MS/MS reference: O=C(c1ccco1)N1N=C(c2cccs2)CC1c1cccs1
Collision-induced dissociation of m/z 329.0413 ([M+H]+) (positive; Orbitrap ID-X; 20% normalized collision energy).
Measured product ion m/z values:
329.0416:103 = C16H13N2O2S2+
261.0154:46 = C12H9N2OS2+
245.0382:940 = C12H9N2O2S+
218.0095:50 = C11H8NS2+
138.0007:22 = C6H4NOS+
95.0126:999 = C5H3O2+
